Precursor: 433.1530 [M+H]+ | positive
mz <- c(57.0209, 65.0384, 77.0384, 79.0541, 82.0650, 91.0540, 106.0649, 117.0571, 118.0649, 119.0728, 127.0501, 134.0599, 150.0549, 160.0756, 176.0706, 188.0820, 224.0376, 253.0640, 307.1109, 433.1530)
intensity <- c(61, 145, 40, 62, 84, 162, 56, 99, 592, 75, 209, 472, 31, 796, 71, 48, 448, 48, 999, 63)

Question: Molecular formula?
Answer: C20H24N4O5S
Question: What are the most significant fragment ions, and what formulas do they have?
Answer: 307.1109 C15H19N2O3S+; 224.0376 C10H10NO3S+; 160.0756 C10H10NO+; 134.0599 C8H8NO+; 118.0649 C8H8N+
Question: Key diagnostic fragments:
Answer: 91.0540 = benzyl/tropylium
Question: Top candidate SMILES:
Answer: COc1cnc(OC2CCN(S(=O)(=O)c3ccc4c(c3)CCN4C(C)=O)CC2)nc1
Question: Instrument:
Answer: Orbitrap ID-X, MSn scans merged into one pseudo-MS2
Question: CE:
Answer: stepped or merged NCE 15/20/40/60
